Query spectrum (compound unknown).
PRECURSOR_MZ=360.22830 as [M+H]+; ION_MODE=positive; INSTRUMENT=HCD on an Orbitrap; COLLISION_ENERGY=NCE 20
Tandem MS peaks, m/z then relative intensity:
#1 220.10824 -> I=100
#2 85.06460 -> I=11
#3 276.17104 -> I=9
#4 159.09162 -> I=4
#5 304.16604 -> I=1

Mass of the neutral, [M+H]+ basis: 360.22830 - 1.0073 = 359.2210 Da
Of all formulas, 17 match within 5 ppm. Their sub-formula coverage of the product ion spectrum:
C20H29N3O3 +0.4 ppm, 100%
C10H27F2N9O3 +1.5 ppm, 96%
C13H29N9OS -1.5 ppm, 96%
Fragment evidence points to C20H29N3O3; deviation +0.4 ppm, 8 rings plus double bonds.
Assigned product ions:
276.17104 C15H22N3O2+, loss of C5H8O
220.10824 C11H14N3O2+, loss of C9H16O
159.09162 C10H11N2+, loss of C10H19NO3
85.06460 C5H9O+, loss of C15H21N3O2
These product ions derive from CC(Cc1cccc2c1cnn2C1CCCCO1)NC(=O)OC(C)(C)C, molecular formula C20H29N3O3.
